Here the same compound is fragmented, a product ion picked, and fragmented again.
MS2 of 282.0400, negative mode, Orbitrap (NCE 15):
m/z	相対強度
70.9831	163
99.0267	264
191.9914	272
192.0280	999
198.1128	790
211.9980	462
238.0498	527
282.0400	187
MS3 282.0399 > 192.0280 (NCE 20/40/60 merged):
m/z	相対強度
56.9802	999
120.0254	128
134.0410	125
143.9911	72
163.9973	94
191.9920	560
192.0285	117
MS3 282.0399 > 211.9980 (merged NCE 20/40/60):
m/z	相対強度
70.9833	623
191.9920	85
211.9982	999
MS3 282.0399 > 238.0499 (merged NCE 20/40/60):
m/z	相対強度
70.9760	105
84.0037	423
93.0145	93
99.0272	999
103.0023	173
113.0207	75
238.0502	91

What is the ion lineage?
C13H10F2NO2S- -(CH7FO2)-> C12H3FNS-
C13H10F2NO2S- -(CO2)-> C12H10F2NS-
{"adduct": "[M-H]-", "formula": "C13H11F2NO2S", "smiles": "c1cc(F)cc(-c2nc(C(C)(C)C(=O)O)cs2)c1F", "name": "2-[2-(2,5-difluorophenyl)-1,3-thiazol-4-yl]-2-methylpropanoic acid"}
